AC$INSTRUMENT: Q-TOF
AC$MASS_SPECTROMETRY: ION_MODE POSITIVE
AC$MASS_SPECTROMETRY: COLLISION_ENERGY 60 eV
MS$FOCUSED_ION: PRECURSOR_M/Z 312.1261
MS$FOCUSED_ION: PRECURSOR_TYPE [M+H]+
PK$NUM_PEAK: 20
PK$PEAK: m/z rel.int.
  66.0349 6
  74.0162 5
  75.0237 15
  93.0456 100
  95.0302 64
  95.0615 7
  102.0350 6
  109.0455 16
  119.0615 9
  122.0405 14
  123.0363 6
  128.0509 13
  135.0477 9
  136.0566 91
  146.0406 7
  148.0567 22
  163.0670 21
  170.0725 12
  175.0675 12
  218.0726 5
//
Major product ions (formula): 163.0670 C9H8FN2+; 109.0455 C7H6F+; 95.0302 C6H4F+. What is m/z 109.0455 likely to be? C7H6F+. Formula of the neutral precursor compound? C16H14FN5O. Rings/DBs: 12. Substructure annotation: amide; benzene ring; pyrazole; aryl fluoride. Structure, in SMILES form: Cc1cnc(C(=O)Nc2cnn(-c3ccccc3F)c2C)cn1.
